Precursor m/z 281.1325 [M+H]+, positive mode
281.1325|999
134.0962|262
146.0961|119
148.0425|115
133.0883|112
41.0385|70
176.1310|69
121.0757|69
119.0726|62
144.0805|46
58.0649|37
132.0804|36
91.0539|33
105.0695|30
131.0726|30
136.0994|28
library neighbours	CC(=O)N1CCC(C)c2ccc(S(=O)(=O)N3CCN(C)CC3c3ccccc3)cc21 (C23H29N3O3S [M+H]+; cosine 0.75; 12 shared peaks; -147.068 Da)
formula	C14H20N2O2S
groups	tertiary amine; sulfonamide; benzene ring; piperazine
smiles	c1cccc(C2CN(C)CCN2S(=O)(=O)C2CC2)c1
instrument	Orbitrap ID-X
collision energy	NCE 20/45/60 merged
